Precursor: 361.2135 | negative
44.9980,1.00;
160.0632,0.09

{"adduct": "[M+HCOO]-", "formula": "C19H28N2O2", "smiles": "CC(C)CC(C)C(=O)NC1CCN(C(=O)C2C=CC=CC=C2)C1", "name": "N-[(3S)-1-(cyclohepta-2,4,6-triene-1-carbonyl)pyrrolidin-3-yl]-2,4-dimethylpentanamide", "instrument": "Orbitrap ID-X", "collision_energy": "NCE 60%"}
